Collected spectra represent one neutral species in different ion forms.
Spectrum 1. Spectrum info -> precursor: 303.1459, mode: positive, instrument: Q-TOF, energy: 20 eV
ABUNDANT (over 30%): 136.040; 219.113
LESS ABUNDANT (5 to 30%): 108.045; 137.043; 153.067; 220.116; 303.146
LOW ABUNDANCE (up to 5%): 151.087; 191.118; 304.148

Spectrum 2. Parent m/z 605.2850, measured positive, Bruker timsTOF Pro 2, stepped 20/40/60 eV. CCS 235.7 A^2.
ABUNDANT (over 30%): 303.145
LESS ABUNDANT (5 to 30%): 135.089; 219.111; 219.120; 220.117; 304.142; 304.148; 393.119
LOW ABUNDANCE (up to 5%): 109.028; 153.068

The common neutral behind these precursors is 302.1386 from 303.1459 as [M+H]+; 302.1389 from 605.2850 as [2M+H]+.
Formula: C15H18N4O3
Fragments: from the [2M+H]+ precursor, 303.145 C15H19N4O3+, 153.068 C7H9N2O2+, 109.028 C6H5O2+
Smiles: O=C(NC1CCCC1Oc1cn[nH]c1)c1ocnc1C1CC1
